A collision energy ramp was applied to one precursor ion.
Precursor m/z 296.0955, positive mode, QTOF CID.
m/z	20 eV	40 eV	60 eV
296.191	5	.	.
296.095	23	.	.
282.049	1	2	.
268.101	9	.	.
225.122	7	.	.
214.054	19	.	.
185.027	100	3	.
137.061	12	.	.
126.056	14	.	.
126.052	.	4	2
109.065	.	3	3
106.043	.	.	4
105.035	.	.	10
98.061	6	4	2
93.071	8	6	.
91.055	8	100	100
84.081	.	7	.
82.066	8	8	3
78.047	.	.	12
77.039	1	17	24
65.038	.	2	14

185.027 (C8H9O3S+) is most intense at low collision energy but is overtaken by 91.055 (C7H7+) at high collision energy.
1. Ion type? [M+H-NH3]+
2. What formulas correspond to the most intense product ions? 214.054 C9H12NO3S+; 185.027 C8H9O3S+; 105.035 C7H5O+; 91.055 C7H7+; 78.047 C6H6+; 77.039 C6H5+; 65.038 C5H5+
3. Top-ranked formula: C14H20N2O4S
4. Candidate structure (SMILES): O=S(=O)(c1cc(C)ccc1OC)N1CCC(C(N)=O)CC1
